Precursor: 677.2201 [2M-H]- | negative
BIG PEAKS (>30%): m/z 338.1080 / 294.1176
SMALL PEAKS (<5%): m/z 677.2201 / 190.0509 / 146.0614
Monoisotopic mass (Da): 339.1140. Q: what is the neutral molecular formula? C16H21NO5S. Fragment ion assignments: 338.1080 C16H20NO5S-, 294.1176 C15H20NO3S-. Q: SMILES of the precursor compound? CC(C(=O)O)c1cccc(NC(=O)CS(=O)(=O)C2CCCC2)c1. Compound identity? 2-{3-[2-(cyclopentanesulfonyl)acetamido]phenyl}propanoic acid. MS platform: Bruker timsTOF Pro 2. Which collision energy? 20 eV. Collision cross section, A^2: 244.4.
